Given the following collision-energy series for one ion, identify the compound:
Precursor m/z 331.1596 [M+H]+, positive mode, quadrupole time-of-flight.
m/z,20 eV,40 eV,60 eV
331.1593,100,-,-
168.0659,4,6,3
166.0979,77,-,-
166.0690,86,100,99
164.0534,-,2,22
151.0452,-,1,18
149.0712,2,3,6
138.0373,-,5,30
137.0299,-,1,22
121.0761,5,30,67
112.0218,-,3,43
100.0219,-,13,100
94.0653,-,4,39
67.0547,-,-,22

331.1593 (C17H23N4OS+) is most intense at low collision energy but is overtaken by 100.0219 (C4H6NS+) at high collision energy.
{"formula": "C17H22N4OS", "smiles": "Cc1csc(C2(NC(=O)C3CCc4[nH]cnc4C3)CCCC2)n1"}
